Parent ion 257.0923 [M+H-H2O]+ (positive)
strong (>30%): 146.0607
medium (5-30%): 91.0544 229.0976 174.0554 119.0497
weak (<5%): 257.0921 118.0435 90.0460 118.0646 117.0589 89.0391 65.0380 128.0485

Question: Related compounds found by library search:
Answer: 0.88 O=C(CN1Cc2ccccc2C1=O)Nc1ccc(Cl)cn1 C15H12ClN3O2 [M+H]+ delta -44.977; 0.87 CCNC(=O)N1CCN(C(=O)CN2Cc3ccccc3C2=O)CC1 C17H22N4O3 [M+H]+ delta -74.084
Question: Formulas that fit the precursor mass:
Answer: C14H14N2O4 (+0.8 ppm), C9H15ClN6O2 (+4.0 ppm), C9H14F4N2O3 (+5.6 ppm), C13H19ClO4 (-5.8 ppm), C9H20FO6P (-9.4 ppm); 33 CHNOPSFCl formulas within 10 ppm
Question: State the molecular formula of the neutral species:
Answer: C14H14N2O4
Question: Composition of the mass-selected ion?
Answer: C14H13N2O3+
Question: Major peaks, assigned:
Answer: 229.0976 C13H13N2O2+; 174.0554 C10H8NO2+; 146.0607 C9H8NO+; 119.0497 C8H7O+; 91.0544 C7H7+
Question: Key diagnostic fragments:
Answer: 91.0544 = benzyl/tropylium
Question: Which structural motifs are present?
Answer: carboxylic acid, amide, lactam, benzene ring
Question: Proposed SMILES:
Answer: O=C(CN1Cc2ccccc2C1=O)NC1(C(=O)O)CC1
Question: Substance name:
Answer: 1-[2-(1-oxo-2,3-dihydro-1H-isoindol-2-yl)acetamido]cyclopropane-1-carboxylic acid
Question: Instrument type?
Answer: Bruker timsTOF Pro 2
Question: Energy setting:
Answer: 20/40/60 eV combined
Question: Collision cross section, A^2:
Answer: 155.4
